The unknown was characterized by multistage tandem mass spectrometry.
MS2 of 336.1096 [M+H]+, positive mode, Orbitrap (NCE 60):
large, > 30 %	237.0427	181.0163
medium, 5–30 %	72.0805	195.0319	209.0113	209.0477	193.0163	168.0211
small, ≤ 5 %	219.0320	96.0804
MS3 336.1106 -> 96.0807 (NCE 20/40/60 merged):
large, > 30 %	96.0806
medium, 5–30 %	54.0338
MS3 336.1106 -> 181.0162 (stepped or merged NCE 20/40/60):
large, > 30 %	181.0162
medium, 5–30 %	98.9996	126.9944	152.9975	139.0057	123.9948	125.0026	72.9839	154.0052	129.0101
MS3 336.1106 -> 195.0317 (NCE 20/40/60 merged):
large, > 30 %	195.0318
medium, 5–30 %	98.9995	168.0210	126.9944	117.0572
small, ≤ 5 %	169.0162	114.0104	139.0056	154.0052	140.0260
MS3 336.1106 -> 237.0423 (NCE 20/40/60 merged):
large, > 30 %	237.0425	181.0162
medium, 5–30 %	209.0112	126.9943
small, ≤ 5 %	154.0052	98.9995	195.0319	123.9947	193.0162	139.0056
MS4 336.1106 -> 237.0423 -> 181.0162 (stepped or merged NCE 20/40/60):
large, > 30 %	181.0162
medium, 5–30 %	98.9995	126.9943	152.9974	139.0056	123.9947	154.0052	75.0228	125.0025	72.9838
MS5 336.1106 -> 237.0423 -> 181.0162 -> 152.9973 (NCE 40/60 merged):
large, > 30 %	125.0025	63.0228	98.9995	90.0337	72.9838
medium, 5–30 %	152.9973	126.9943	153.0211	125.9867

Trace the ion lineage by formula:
C16H19ClN3O3+ -(C10H9ClN2O3)-> C6H10N+
C16H19ClN3O3+ -(C8H13NO2)-> C8H6ClN2O+
C16H19ClN3O3+ -(C7H11NO2)-> C9H8ClN2O+
C16H19ClN3O3+ -(C5H9NO)-> C11H10ClN2O2+ -(C3H4O)-> C8H6ClN2O+ -(CH2N)-> C7H4ClNO+
{"formula": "C16H18ClN3O3", "smiles": "O=C(C1CN(c2nc3cc(Cl)ccc3o2)CCO1)N1CCCC1"}
